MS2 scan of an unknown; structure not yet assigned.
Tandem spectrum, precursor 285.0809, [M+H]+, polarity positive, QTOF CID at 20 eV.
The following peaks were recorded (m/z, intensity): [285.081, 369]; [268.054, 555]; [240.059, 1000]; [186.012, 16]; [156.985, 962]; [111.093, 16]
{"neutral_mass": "284.0728", "precursor_ion": "C13H15ClFN2O2+", "neutral_losses": "H3N (ammonia) to 268.054; CH3NO (formamide (or NH3 + CO)) to 240.059", "formula": "C13H14ClFN2O2", "rdbe": "7", "smiles": "NC(=O)C1CCN(C(=O)c2ccc(Cl)cc2F)CC1"}
